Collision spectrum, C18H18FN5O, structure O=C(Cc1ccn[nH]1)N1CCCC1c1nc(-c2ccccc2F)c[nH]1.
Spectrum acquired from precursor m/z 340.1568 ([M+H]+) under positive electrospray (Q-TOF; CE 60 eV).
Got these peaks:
215.0986/1.00[C13H12FN2+] 200.0752/0.95[C12H9FN2+] 109.0452/0.89[C7H6F+] 136.0562/0.82 163.0674/0.50[C9H8FN2+] 213.0826/0.30[C13H10FN2+] 175.0671/0.21[C10H8FN2+] 116.0501/0.19
Collision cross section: 176.9
